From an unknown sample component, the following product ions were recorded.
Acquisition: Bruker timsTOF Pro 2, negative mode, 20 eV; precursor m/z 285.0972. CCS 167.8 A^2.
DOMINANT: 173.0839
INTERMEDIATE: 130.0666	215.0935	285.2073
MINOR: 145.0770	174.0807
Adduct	[M-H]-
Neutral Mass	286.1041
Precursor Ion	C12H12F3N4O-
Fragments	215.0935 C11H11N4O-
Formula	C12H13F3N4O
Rdbe	7
Groups	alcohol, benzene ring, trifluoromethyl
Smiles	Cc1ccc(Cc2nnn(CC(O)C(F)(F)F)n2)cc1
